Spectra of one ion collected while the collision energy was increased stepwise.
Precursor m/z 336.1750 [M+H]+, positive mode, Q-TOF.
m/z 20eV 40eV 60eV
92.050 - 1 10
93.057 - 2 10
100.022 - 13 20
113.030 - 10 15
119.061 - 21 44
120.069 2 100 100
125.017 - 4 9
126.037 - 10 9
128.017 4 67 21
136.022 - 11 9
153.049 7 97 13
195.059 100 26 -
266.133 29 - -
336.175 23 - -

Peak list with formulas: 266.133 C13H20N3OS+; 195.059 C9H11N2OS+; 153.049 C7H9N2S+; 136.022 C7H6NS+; 100.022 C4H6NS+; 92.050 C6H6N+
Neutral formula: C17H25N3O2S
Structure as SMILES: C1(N(Cc2csc(N(C(C)=O)C3CC3)n2)CC2CCOC2)CC1
